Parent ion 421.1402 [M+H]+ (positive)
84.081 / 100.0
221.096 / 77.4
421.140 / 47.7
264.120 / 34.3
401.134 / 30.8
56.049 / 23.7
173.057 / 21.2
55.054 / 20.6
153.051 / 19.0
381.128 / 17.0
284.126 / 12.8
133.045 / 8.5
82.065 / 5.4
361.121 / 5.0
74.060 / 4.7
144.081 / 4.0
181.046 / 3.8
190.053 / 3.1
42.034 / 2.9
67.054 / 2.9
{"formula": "C18H23F3N2O4S", "fragments": "401.134 C18H23F2N2O4S+; 264.120 C15H16F2NO+; 221.096 C8H17N2O3S+; 84.081 C5H10N+; 56.049 C3H6N+", "diagnostic_ions": "84.081 = tetrahydropyridinium (piperidine type)", "smiles": "CNC(=O)CS(=O)(=O)C1CCN(C(=O)CCc2ccc(C(F)(F)F)cc2)CC1", "instrument": "Orbitrap ID-X, MSn scans merged into one pseudo-MS2", "collision_energy": "stepped or merged NCE 20/30/40/60"}
